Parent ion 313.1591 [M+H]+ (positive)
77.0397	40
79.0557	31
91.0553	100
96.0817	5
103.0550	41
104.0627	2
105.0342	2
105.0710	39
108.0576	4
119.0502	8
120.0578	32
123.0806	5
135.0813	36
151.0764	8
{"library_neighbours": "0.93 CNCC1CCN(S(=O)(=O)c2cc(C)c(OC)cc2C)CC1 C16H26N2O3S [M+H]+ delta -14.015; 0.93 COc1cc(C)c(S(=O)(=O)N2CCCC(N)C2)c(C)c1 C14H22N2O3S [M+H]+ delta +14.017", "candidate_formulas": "C12H23ClF2N4O (-3.3 ppm), C15H24N2O3S (+3.4 ppm), C15H24F4S (-5.3 ppm), C10H22F2N6OS (-8.2 ppm); 35 CHNOPSFCl formulas within 10 ppm", "formula": "C15H24N2O3S", "diagnostic_ions": "77.0397 = phenyl", "smiles": "COc1cc(C)c(S(=O)(=O)N2CCC(CN)CC2)cc1C", "instrument": "Bruker timsTOF Pro 2", "collision_energy": "60 eV"}
